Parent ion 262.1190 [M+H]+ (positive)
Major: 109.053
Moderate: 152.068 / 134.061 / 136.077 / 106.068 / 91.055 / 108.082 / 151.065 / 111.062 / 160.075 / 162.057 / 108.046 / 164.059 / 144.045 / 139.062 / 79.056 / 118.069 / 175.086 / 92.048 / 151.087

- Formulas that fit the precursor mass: C13H15N3O3 (+1.5 ppm), C11H20NO4P (-4.9 ppm), C13H18ClF2N (+8.2 ppm); 15 CHNOPSFCl formulas within 10 ppm
- Formula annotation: C13H15N3O3
- Any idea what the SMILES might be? CC(=O)Nc1ccc(OC(C)c2nc(C)no2)cc1
- Instrument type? Bruker timsTOF Pro 2
- CE: 40 eV
- CCS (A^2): 176.5
